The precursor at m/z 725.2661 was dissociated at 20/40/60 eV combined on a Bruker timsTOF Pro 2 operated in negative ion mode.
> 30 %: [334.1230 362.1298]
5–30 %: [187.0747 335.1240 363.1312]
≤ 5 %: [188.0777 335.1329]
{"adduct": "[2M-H]-", "formula": "C16H21N5O3S", "precursor_ion": "C32H41N10O6S2-", "name": "N-{3-[(cyclohexanesulfonyl)methyl]phenyl}-2-(1H-1,2,3,4-tetrazol-1-yl)acetamide", "smiles": "O=C(Cn1cnnn1)Nc1cccc(CS(=O)(=O)C2CCCCC2)c1"}
